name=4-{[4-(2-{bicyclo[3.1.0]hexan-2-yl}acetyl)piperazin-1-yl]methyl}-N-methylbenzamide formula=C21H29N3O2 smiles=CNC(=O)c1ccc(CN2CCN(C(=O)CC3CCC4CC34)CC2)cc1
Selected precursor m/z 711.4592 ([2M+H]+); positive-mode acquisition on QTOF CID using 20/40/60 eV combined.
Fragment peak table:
	356.233	1.000
	234.161	0.163
	148.077	0.156
Ion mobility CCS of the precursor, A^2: 269.3
